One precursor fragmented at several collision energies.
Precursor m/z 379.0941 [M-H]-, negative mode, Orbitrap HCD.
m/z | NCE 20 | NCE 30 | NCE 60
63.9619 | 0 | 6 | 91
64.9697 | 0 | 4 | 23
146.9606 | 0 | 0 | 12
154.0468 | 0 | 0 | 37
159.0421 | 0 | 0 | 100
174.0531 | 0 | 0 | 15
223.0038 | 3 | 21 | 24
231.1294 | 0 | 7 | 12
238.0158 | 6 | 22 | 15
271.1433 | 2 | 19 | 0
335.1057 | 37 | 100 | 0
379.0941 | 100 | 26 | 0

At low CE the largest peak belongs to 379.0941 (C15H18F3N2O4S-); by high CE, 159.0421 (C8H6F3-) is largest.
Fragments: 335.1057 C14H18F3N2O2S-; 238.0158 C8H7F3NO2S-; 159.0421 C8H6F3-; 64.9697 HO2S-; 63.9619 O2S-
Formula: C15H19F3N2O4S
Smiles: Cc1cc(C(F)(F)F)ccc1S(=O)(=O)NC1CCN(CC(=O)O)CC1
